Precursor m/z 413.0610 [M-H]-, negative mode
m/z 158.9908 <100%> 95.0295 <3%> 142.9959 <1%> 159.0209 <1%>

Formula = C20H15FN2O5S
Smiles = S(=O)(=O)(c1ccc(F)cc1)c1nc(-c2ccco2)oc1Nc1ccc(OC)cc1
Instrument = Orbitrap ID-X
Collision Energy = 30% (normalized)
